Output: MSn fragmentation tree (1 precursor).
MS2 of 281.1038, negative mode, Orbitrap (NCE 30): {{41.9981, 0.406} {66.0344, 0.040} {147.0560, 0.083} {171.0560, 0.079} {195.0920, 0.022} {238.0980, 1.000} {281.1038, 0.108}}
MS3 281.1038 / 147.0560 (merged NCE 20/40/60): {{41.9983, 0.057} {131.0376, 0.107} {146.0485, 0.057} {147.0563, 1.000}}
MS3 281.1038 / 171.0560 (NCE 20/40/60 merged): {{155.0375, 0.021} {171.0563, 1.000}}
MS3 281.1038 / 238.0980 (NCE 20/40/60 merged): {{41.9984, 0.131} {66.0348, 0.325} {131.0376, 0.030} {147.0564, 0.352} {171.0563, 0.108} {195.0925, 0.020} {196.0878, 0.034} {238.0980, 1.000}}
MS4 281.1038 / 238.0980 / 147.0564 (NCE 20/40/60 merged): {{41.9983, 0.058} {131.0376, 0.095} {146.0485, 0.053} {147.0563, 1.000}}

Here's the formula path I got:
C15H13N4O2-, minus C7H6N2O gives C8H7N2O-
C15H13N4O2-, minus C5H6N2O gives C10H7N2O-
C15H13N4O2-, minus CHNO gives C14H12N3O-, minus C6H5N gives C8H7N2O-
{"adduct": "[M-H]-", "formula": "C15H14N4O2", "smiles": "CC(=C1C(=O)Nc2ccc(NC(N)=O)cc21)c1ccc[nH]1"}
